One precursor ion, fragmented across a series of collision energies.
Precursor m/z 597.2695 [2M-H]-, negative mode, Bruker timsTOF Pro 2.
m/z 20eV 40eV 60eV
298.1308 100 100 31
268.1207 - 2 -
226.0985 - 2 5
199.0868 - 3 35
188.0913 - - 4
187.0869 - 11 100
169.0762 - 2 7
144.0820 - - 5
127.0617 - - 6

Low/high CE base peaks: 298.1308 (C15H16N5O2-) / 187.0869 (C11H11N2O-).
Q: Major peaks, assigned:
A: 298.1308 C15H16N5O2-; 199.0868 C12H11N2O-; 187.0869 C11H11N2O-
Q: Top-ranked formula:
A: C15H17N5O2
Q: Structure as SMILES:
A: Cc1ccc2[nH]c(C(=O)NCc3nnc(CO)[nH]3)cc2c1C
